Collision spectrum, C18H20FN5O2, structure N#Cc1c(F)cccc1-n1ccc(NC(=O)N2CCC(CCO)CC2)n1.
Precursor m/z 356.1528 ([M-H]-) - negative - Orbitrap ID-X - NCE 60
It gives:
> 41.9981 Th, 43 CNO-
> 65.0140 Th, 41 C3HN2-
> 108.0198 Th, 18 C4H2N3O-
> 135.0358 Th, 27
> 136.0197 Th, 60
> 156.0248 Th, 21
> 159.0357 Th, 22 C9H4FN2-
> 164.0246 Th, 15 C10H2N3-
> 184.0308 Th, 89 C10H3FN3-
> 186.0462 Th, 13 C10H5FN3-
> 200.0496 Th, 100
> 227.0365 Th, 21
